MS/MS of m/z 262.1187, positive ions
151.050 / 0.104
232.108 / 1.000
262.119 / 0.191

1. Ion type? [M+H]+
2. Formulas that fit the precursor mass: C13H15N3O3 (+0.3 ppm), C11H17F2N3S (+1.1 ppm), C10H19ClF3NO (+2.7 ppm), C10H16FN3O4 (-4.1 ppm), C7H16N7O2P (+4.3 ppm); 8 CHNOPSFCl formulas within 5 ppm
3. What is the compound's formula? C13H15N3O3
4. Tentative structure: CCC1(c2nc(-c3ccncc3OC)no2)COC1
5. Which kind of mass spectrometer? Orbitrap ID-X
6. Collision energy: 30% (normalized)
